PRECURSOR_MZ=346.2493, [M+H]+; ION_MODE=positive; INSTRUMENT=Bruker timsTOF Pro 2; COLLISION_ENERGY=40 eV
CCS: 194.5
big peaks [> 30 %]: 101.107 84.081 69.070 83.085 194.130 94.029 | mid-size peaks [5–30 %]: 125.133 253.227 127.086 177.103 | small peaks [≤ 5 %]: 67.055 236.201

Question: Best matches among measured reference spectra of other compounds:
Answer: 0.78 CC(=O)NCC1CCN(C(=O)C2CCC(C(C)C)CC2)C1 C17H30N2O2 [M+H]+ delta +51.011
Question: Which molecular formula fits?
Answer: C20H31N3O2
Question: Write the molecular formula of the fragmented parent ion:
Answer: C20H32N3O2+
Question: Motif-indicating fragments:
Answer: 84.081 = tetrahydropyridinium (piperidine type)
Question: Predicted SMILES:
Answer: CC(C)C1CCC(C(=O)N2CCC(NC(=O)c3ccc[nH]3)CC2)CC1
